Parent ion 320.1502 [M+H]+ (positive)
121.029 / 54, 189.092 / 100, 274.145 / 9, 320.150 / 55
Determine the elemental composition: C17H21NO5. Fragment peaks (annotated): 274.145 C16H20NO3+, 189.092 C12H13O2+, 121.029 C7H5O2+. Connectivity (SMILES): O=C(O)C1CN(C(=O)c2ccc(OC3CCCC3)cc2)CCO1. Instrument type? Bruker timsTOF Pro 2. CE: 20 eV. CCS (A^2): 180.2.
